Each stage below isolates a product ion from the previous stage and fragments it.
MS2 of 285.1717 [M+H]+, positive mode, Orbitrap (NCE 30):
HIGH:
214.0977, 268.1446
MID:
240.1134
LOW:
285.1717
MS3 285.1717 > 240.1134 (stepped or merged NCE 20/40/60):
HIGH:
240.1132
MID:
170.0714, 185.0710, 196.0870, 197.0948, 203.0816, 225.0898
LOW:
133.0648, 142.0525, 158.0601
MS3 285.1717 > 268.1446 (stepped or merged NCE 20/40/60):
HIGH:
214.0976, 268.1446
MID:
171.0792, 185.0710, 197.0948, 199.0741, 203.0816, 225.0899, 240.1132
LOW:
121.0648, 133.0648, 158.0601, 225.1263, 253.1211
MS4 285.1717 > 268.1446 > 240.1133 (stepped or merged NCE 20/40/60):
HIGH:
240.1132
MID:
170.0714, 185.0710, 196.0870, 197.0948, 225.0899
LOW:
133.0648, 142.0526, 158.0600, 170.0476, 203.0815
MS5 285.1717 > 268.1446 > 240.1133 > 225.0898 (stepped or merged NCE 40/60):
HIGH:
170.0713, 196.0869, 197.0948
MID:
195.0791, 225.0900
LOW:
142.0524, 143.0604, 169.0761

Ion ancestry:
C16H21N4O+ -(C2H7N)-> C14H14N3O+
C16H21N4O+ -(H3N)-> C16H18N3O+ -(C2H4)-> C14H14N3O+ -(CH3)-> C13H11N3O+
FORMULA: C16H20N4O
SMILES: COc1ccc(-c2ccnc(N3CCC(N)CC3)n2)cc1
